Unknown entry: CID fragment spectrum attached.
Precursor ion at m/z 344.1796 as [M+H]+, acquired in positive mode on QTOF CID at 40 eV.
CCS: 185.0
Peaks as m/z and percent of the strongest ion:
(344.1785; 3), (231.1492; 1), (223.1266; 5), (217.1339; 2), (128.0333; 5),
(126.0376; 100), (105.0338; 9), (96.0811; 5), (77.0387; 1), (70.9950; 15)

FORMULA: C19H25N3OS
SMILES: CCc1nc(CN2CCC(CNC(=O)c3ccccc3)CC2)cs1
